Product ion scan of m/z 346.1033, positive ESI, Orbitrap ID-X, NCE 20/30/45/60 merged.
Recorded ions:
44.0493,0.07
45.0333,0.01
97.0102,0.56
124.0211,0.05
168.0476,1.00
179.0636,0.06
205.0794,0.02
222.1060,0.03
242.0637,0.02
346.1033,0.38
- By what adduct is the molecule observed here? [M+H]+
- Which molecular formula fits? C17H19N3OS2
- Structure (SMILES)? Cc1nn(CCNC(=O)Cc2ccsc2)c(C)c1-c1cccs1
